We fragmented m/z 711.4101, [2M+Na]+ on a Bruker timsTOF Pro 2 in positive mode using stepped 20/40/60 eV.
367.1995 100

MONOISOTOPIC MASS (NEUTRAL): 344.2100
Elemental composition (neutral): C20H28N2O3
